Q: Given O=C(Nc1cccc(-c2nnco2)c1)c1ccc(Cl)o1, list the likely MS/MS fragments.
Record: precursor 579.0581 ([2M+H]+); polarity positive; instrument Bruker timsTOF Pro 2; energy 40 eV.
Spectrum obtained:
mass_to_charge = { 188.0450, 290.0328 };
height = { 8, 100 };
ion = ["C9H6N3O2+", "C13H9ClN3O3+"]
